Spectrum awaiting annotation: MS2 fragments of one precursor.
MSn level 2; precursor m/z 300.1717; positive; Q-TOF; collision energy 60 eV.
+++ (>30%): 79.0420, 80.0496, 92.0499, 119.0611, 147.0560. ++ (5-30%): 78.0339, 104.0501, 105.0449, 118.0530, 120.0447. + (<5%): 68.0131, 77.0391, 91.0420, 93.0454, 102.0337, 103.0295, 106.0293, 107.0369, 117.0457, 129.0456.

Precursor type [M+H]+; M(neutral) = 300.1717 - 1.0073 = 299.1644 Da.
Within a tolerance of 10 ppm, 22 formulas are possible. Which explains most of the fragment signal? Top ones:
C17H21N3O2 +3.5 ppm, 100%
C12H22ClN7 +6.4 ppm, 92%
C10H18FN9O +8.7 ppm, 99%
Top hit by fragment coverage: C17H21N3O2 [+3.5 ppm, RDBE 9]
Consistent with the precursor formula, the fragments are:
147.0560 C8H7N2O+, loss of C9H15NO
119.0611 C7H7N2+, loss of C10H15NO2
118.0530 C7H6N2+, loss of C10H16NO2
92.0499 C6H6N+, loss of C11H16N2O2
80.0496 C5H6N+, loss of C12H16N2O2
79.0420 C5H5N+, loss of C12H17N2O2
78.0339 C5H4N+, loss of C12H18N2O2
Bond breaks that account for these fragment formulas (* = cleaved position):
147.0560 *c1cc(-c2ccncc2)on1
80.0496 *c1ccncc1
79.0420 *c1ccncc1
78.0339 *c1ccncc1
This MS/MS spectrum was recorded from CC1(C)CCCCC1NC(=O)c1cc(-c2ccncc2)on1, which has the formula C17H21N3O2.
